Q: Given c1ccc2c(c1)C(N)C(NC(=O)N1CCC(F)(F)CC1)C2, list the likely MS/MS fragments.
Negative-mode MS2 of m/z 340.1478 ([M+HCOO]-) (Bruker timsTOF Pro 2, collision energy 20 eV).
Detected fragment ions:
5–30 %: 274.1353 173.0718
> 30 %: 294.1419
Collision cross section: 178.4
